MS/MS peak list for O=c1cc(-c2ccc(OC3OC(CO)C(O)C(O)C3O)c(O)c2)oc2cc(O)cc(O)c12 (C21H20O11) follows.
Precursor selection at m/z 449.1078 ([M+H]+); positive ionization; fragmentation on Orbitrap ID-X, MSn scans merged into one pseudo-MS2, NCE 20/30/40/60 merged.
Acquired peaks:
**strong [>30%]** 153.0183, 287.0555
**medium [5-30%]** 67.0179, 68.9972, 135.0442, 449.1083
**weak [<5%]** 43.0180, 89.0386, 117.0336, 137.0235, 161.0235, 241.0499
